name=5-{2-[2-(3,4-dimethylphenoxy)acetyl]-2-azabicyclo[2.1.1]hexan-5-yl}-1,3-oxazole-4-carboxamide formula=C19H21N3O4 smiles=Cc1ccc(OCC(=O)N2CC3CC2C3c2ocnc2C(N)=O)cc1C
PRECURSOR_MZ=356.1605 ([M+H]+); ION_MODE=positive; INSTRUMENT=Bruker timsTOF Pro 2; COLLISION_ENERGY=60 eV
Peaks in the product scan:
77.0395|36
79.0550|29
80.0504|28
91.0556|18
103.0549|31
105.0707|100
106.0295|42
134.0246|81
